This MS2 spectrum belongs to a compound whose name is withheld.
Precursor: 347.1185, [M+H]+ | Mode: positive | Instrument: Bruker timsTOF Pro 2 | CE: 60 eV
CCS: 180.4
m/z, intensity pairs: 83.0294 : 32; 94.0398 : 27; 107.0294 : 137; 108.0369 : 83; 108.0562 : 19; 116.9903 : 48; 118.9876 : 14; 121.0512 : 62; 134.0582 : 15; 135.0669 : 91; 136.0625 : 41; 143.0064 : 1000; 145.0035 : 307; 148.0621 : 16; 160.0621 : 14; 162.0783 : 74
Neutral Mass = 346.1109
Precursor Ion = C16H17ClFN6+
Fragments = 162.0783 C7H8N5+, 143.0064 C7H5ClF+, 121.0512 C5H5N4+, 108.0369 C7H5F+, 107.0294 C7H4F+
Formula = C16H16ClFN6
Rdbe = 11
Groups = tertiary amine; aniline nitrogen; benzene ring; piperazine; aryl fluoride; aryl chloride
Smiles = Fc1ccc(CN2CCN(c3nccn4cnnc34)CC2)c(Cl)c1
